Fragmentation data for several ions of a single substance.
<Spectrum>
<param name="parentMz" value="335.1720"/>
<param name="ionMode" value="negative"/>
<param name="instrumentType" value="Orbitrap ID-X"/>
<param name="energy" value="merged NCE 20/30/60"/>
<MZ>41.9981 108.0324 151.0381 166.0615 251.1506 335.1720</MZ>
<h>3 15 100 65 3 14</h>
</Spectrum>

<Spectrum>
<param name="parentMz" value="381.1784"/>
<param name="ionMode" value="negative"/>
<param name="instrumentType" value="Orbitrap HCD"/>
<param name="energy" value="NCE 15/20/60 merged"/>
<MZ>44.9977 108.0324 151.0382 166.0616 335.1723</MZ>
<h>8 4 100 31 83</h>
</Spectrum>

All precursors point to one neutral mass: 336.1793 from 335.1720 as [M-H]-, 336.1802 from 381.1784 as [M+HCOO]-.
1. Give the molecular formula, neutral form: C16H24N4O4
2. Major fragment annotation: from the [M-H]- precursor, 166.0615 C7H8N3O2-, 151.0381 C6H5N3O2-, 108.0324 C5H4N2O-
3. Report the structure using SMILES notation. COc1ncc(NC(=O)NC2CC(C)(C)OC2(C)C)cc1C(N)=O
